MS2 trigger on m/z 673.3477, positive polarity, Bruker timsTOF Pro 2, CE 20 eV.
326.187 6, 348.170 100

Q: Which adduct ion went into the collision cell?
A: [2M+Na]+
Q: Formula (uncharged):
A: C19H23N3O2
